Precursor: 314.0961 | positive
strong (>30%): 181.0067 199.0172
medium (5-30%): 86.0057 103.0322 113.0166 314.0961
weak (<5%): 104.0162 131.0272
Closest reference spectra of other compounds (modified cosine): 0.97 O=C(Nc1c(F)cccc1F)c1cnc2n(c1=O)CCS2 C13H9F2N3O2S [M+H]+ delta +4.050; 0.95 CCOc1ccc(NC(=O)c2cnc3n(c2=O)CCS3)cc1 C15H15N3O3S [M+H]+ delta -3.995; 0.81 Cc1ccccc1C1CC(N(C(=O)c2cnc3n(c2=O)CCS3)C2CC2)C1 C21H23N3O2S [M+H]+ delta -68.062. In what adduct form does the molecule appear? [M+H]+. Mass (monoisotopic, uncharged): 313.0885. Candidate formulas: C14H9F2N7 (+0.2 ppm), C16H15N3O2S (+1.0 ppm), C8H16F5N3O2S (+1.5 ppm), C15H17ClFNO3 (+2.3 ppm); 25 CHNOPSFCl formulas within 5 ppm. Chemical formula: C16H15N3O2S. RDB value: 11. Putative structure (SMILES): CC1Cc2ccccc2N1C(=O)c1cnc2n(c1=O)CCS2. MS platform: Orbitrap ID-X. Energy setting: stepped or merged NCE 20/30/60.
